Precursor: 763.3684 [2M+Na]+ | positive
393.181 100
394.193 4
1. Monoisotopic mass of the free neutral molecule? 370.1893
2. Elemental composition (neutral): C21H26N2O4
3. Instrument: Bruker timsTOF Pro 2
4. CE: 20 eV
5. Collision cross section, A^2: 273.8
